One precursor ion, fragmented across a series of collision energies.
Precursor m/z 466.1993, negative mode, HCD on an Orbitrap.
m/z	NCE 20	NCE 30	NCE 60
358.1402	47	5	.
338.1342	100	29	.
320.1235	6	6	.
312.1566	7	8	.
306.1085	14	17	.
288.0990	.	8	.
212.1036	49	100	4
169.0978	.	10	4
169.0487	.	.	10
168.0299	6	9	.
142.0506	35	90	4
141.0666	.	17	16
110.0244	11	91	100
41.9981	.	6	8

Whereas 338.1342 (C15H20N3O6-) is the most intense fragment under gentle conditions, 110.0244 (C5H4NO2-) prevails under harsh ones.
1. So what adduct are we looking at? [M-H]-
2. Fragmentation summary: 358.1402 C18H20N3O5-; 338.1342 C15H20N3O6-; 306.1085 C14H16N3O5-; 212.1036 C9H14N3O3-; 142.0506 C6H8NO3-; 141.0666 C6H9N2O2-; 110.0244 C5H4NO2-
3. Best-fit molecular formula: C22H30FN3O7
4. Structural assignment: COC(=O)CC(NC(=O)C(C)NC(=O)C(NC(=O)OCc1ccccc1)C(C)C)C(=O)CF
